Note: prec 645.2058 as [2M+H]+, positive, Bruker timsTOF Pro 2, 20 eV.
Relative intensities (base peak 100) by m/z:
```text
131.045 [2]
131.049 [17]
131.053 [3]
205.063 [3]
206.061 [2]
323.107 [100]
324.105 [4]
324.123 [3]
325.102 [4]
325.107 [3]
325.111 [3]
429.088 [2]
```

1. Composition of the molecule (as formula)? C15H18N2O4S
2. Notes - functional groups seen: sulfone; urea; benzene ring; furan
3. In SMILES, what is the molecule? O=C(NCc1cc2ccccc2o1)NCC1CCS(=O)(=O)C1
